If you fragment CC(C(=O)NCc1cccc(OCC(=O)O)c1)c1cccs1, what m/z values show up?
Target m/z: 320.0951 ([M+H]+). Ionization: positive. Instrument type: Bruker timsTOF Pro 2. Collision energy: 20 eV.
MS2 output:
m/z,相対強度 %
107.0498,6
111.0267,12
113.0424,32
125.0424,30
140.0533,7
164.0716,5
165.0553,100
197.0963,5
231.0841,7
262.0903,4
274.0901,7
320.0954,39
CCS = 173.8
